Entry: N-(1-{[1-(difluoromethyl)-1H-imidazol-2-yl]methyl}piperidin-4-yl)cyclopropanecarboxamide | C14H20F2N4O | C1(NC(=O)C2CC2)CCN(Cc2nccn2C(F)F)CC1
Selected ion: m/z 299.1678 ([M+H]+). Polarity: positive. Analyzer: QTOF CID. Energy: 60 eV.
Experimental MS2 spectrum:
BIG PEAKS	70.066 [C4H8N+], 138.092 [C8H12NO+]
MID-SIZE PEAKS	69.034 [C4H5O+], 81.045 [C4H5N2+], 96.081 [C6H10N+], 113.108 [C6H13N2+], 124.077 [C7H10NO+], 152.108 [C9H14NO+]
